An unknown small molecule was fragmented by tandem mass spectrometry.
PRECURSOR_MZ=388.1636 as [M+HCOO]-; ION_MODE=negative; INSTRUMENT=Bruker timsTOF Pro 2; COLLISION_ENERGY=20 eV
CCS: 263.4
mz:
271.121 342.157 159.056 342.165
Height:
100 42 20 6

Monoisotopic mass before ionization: 343.1644. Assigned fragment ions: 342.157 C17H20N5O3-, 271.121 C14H15N4O2-, 159.056 C9H7N2O-. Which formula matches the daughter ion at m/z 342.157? C17H20N5O3-. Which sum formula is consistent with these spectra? C17H21N5O3. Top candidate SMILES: CCNC(=O)N1CCN(C(=O)Cn2c(=O)cnc3ccccc32)CC1.
